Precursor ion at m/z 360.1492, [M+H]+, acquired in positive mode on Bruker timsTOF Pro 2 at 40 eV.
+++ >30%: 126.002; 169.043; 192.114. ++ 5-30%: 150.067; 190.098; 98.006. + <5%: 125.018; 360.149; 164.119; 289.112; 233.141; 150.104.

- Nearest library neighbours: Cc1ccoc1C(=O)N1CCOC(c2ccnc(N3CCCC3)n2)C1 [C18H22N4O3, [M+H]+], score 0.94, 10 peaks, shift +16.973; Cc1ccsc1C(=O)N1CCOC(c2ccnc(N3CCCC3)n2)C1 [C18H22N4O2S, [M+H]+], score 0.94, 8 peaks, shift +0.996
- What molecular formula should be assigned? C17H21N5O2S
- Which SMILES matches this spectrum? Cc1ncsc1C(=O)N1CCOC(c2ccnc(N3CCCC3)n2)C1
